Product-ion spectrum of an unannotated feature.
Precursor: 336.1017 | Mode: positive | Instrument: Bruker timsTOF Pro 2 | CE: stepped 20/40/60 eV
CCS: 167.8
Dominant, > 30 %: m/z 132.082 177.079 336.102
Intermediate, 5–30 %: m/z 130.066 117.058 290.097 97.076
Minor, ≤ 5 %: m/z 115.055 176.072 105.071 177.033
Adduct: [M+H]+
Neutral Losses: CH2O2 (formic acid (or H2O + CO)) to 290.097
Formula: C15H17N3O4S
Groups: carboxylic acid; aniline nitrogen; sulfonamide; benzene ring; imidazole
Smiles: Cc1nc(S(=O)(=O)N2CCC(C(=O)O)c3ccccc32)cn1C
